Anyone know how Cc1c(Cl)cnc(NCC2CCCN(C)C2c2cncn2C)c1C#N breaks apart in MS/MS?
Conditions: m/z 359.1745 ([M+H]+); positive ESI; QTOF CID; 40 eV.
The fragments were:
```text
1) 180.150, 28 = C10H18N3+
2) 180.033, 15 = C8H7ClN3+
3) 161.108, 17 = C10H13N2+
4) 149.108, 23 = C9H13N2+
5) 135.092, 17 = C8H11N2+
6) 110.097, 100 = C7H12N+
7) 95.061, 33 = C5H7N2+
8) 83.061, 35 = C4H7N2+
```
CCS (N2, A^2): 186.3
